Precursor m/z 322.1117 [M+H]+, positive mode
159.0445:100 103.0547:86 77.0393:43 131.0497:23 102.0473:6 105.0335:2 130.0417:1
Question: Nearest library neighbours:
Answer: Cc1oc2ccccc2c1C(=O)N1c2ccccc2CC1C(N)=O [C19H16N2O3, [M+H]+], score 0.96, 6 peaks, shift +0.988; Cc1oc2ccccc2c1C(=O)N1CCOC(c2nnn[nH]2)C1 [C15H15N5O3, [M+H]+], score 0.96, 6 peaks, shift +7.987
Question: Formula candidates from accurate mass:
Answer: C15H17FN3O2P (+0.6 ppm), C10H18F3NO7 (+2.8 ppm), C16H19NO4S (+2.9 ppm), C10H21F2NO6S (-4.2 ppm), C13H23NO4S2 (-7.6 ppm); 52 CHNOPSFCl formulas within 10 ppm
Question: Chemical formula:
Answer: C16H19NO4S
Question: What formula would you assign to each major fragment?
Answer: 159.0445 C10H7O2+; 131.0497 C9H7O+; 103.0547 C8H7+; 102.0473 C8H6+; 77.0393 C6H5+
Question: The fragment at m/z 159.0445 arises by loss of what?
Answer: C6H13NO2S
Question: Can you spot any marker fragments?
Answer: 77.0393 = phenyl
Question: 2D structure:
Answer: Cc1oc2ccccc2c1C(=O)N(CCS(C)(=O)=O)C1CC1
Question: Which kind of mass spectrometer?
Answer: Bruker timsTOF Pro 2
Question: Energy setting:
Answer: 60 eV
Question: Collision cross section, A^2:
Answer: 168.1
